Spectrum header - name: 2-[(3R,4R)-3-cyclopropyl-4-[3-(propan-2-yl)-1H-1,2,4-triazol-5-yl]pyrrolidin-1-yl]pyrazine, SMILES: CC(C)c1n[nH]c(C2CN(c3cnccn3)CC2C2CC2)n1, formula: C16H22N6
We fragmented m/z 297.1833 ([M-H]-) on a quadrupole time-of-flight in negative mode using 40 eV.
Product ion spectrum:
#M/Z;abundance;Annotation
94.0416;8;C4H4N3-
123.0805;13;C6H9N3-
124.0879;5;C6H10N3-
136.0890;6;C7H10N3-
149.0962;6;C8H11N3-
160.0877;7;C9H10N3-
174.1043;78;C10H12N3-
175.1120;17;C10H13N3-
188.1198;23;C11H14N3-
190.1348;100;C11H16N3-
281.1528;18;C15H17N6-
297.1839;33;C16H21N6-
CCS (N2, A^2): 190.0
